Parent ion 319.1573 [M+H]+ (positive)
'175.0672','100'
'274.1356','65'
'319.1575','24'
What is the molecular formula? C16H19FN4O2. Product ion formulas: 274.1356 C15H17FN3O+, 175.0672 C10H8FN2+. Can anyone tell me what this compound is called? (2R,3S)-4-{[1-(4-fluorophenyl)-1H-pyrazol-3-yl]methyl}-2-methylmorpholine-3-carboxamide. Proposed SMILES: CC1OCCN(Cc2ccn(-c3ccc(F)cc3)n2)C1C(N)=O. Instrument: Bruker timsTOF Pro 2. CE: 20 eV. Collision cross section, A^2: 173.1.
